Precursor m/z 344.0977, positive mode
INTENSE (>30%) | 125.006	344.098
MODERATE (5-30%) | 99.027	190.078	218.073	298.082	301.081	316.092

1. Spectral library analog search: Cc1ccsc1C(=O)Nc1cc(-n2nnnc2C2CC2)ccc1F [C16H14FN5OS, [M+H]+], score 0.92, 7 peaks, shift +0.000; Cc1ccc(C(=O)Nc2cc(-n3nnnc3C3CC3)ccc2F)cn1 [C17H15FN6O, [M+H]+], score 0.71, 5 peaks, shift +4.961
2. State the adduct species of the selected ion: [M+H]+
3. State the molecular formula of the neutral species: C16H14FN5OS
4. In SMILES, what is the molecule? Cc1ccc(C(=O)Nc2cc(-n3nnnc3C3CC3)ccc2F)s1
5. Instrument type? Bruker timsTOF Pro 2
6. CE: 20 eV
7. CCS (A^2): 277.6
